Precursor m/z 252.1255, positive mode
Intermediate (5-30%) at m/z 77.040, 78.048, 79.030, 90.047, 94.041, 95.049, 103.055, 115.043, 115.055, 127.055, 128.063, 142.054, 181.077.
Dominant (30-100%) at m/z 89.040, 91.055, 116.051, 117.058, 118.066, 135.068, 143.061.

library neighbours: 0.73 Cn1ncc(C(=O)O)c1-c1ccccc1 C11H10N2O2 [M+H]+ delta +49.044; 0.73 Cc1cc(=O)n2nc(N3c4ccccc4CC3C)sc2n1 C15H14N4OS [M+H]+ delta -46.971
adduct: [M+H]+
candidate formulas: C11H22FNS2 (+1.8 ppm), C14H13N5 (+4.5 ppm), C11H17N5S (-8.9 ppm), C13H17NO4 (+9.8 ppm); 11 CHNOPSFCl formulas within 10 ppm
formula: C14H13N5
diagnostic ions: 91.055 = benzyl/tropylium, 77.040 = phenyl
smiles: Cc1nc2ccc(N3Cc4ccccc4C3)nn2n1
instrument: Bruker timsTOF Pro 2
collision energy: 60 eV
